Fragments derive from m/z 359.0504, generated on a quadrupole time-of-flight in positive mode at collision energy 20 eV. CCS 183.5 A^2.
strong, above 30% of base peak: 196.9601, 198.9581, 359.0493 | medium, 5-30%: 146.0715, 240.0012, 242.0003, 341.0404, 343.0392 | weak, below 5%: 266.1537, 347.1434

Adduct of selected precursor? [M+H]+. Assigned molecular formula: C16H15BrN4O. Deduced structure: Cc1ccc(Br)cc1C(=O)NCCNc1ccc(C#N)cn1.
